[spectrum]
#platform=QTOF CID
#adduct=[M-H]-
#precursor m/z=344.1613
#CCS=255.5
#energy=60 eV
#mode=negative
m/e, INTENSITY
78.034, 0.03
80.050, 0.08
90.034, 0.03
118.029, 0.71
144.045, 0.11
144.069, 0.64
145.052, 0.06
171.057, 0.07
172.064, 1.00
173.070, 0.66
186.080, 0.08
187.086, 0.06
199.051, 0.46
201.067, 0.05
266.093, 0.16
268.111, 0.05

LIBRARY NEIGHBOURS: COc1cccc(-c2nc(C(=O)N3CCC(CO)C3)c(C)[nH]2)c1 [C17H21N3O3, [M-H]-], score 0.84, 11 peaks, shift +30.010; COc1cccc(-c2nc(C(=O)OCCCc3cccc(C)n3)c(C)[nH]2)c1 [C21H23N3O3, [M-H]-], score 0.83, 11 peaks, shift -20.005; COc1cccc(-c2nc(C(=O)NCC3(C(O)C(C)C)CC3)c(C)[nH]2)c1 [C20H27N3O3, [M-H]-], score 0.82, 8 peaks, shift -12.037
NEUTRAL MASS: 345.1689
FORMULA: C18H23N3O4
GROUPS: amide, alcohol, methoxy, benzene ring, pyrrolidine, imidazole
SMILES: COc1cccc(-c2nc(C(=O)N3CC(OC)CC3CO)c(C)[nH]2)c1
